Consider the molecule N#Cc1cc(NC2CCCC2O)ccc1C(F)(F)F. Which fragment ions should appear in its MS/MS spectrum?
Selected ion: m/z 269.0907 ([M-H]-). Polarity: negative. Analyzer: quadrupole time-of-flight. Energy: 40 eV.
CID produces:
68.9969 2 CF3-
153.0445 8 C10H5N2-
170.0216 7 C8H3F3N-
173.0524 100 C10H6FN2-
181.0762 4 C12H9N2-
185.0326 12 C8H4F3N2-
206.0460 3
207.0575 6
209.0754 3
